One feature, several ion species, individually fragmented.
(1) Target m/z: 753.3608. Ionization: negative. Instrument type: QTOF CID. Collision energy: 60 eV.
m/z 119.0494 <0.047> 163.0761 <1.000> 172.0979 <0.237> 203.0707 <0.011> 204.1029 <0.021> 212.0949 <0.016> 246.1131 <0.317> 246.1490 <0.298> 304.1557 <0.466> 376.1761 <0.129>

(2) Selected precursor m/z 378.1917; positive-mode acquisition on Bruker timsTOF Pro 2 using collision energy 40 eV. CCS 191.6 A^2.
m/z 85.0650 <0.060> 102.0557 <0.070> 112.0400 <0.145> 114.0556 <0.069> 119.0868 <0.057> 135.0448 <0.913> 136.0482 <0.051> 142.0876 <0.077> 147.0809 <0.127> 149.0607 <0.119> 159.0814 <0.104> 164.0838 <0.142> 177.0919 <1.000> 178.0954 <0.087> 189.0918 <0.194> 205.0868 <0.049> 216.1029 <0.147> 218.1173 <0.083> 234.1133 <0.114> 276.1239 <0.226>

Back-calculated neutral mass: 377.1840 from 753.3608 as [2M-H]-; 377.1844 from 378.1917 as [M+H]+.
Candidate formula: C20H27NO6
Exercise: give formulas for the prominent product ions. from the [M+H]+ precursor, 276.1239 C15H18NO4+; 216.1029 C13H14NO2+; 189.0918 C12H13O2+; 177.0919 C11H13O2+; 135.0448 C8H7O2+
Proposed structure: c1ccc(OCC(=O)N(CCC(=O)O)C2CCOCC2)c2c1CC(C)(C)O2
